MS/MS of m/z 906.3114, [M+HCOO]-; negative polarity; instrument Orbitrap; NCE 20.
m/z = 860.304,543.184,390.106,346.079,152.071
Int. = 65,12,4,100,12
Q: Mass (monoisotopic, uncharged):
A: 861.3132
Q: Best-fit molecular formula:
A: C43H46F3N7O7S
Q: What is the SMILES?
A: Cc1ncsc1-c1ccc(CNC(=O)C2CC(O)CN2C(=O)C(NC(=O)COCCOc2ccc(-c3cc(Nc4ccc(OC(F)(F)F)cc4)ncn3)cc2)C(C)(C)C)cc1
